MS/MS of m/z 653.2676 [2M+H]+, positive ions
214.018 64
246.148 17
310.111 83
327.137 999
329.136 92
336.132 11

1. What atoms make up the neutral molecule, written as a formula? C15H22N2O4S
2. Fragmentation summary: 327.137 C15H23N2O4S+; 310.111 C15H20NO4S+; 214.018 C8H8NO4S+
3. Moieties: amide; methoxy; sulfonamide; benzene ring; piperidine
4. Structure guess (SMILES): COc1ccc(S(N)(=O)=O)cc1C(=O)N1CC(C)CC(C)C1
5. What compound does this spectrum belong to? 3-(3,5-dimethylpiperidine-1-carbonyl)-4-methoxybenzene-1-sulfonamide
6. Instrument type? Bruker timsTOF Pro 2
7. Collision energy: 40 eV
8. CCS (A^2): 236.7
